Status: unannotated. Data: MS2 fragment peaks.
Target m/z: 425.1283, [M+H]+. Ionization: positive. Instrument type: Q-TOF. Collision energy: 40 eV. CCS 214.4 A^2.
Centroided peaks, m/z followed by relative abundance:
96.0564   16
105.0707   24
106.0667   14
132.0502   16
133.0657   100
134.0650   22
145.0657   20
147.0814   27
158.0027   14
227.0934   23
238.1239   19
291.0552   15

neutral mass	424.1205
precursor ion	C21H21N4O4S+
fragments	238.1239 C16H16NO+, 147.0814 C10H11O+, 145.0657 C10H9O+, 133.0657 C9H9O+, 105.0707 C8H9+
formula	C21H20N4O4S
rdbe	14
groups	amide; aniline nitrogen; sulfonamide; benzene ring; pyrimidine
smiles	O=C(COc1ccc2c(c1)CCC2)Nc1ccc(S(=O)(=O)Nc2ncccn2)cc1
